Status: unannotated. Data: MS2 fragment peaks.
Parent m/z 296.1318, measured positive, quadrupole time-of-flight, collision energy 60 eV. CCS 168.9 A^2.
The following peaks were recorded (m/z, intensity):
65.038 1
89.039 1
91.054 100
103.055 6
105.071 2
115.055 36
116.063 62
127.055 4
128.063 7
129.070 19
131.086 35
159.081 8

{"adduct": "[M+H]+", "diagnostic_ions": "91.054 = benzyl/tropylium", "formula": "C15H21NO3S", "smiles": "c12c(C)ccc(C(=O)NCCS(=O)(=O)CC)c1CCC2"}
